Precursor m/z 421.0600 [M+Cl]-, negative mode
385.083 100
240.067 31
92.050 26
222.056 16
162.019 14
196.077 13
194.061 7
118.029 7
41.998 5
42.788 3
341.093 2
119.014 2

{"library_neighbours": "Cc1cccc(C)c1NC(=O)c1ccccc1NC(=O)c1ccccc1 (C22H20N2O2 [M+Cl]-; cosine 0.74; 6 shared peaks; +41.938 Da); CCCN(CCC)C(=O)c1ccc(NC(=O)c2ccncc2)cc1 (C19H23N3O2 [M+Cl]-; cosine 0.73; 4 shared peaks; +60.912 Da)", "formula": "C22H14N2O5", "fragments": "385.083 C22H13N2O5-; 240.067 C14H10NO3-; 222.056 C14H8NO2-; 196.077 C13H10NO-; 194.061 C13H8NO-; 162.019 C8H4NO3-; 118.029 C7H4NO-; 92.050 C6H6N-", "diagnostic_ions": "41.998 = cyanate", "rdbe": "17", "name": "3-{[(1,3-dioxo-2-phenyl-2,3-dihydro-1H-isoindol-5-yl)carbonyl]amino}benzoic acid", "smiles": "O=C(O)c1cccc(NC(=O)c2ccc3c(c2)C(=O)N(c2ccccc2)C3=O)c1", "instrument": "Orbitrap ID-X", "collision_energy": "stepped or merged NCE 15/20/60"}
